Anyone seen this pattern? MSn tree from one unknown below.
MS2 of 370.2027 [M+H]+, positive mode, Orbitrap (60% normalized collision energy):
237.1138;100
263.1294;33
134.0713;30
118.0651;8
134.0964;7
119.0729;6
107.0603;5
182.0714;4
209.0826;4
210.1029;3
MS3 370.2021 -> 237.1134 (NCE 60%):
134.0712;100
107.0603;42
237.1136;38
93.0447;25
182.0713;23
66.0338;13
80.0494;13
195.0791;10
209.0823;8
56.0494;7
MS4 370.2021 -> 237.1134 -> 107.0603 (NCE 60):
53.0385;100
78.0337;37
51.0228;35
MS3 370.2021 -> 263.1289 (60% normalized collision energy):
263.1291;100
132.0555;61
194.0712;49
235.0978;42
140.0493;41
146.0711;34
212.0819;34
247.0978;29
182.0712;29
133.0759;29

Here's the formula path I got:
C23H24N5+ -(C9H11N)-> C14H13N4+
C23H24N5+ -(C7H9N)-> C16H15N4+
Formula: C23H23N5
Name: 1-(2-METHYLPHENYL)-4-{2-PHENYLPYRAZOLO[1,5-A]PYRAZIN-4-YL}PIPERAZINE
Smiles: Cc1ccccc1N1CCN(c2nccn3nc(-c4ccccc4)cc23)CC1
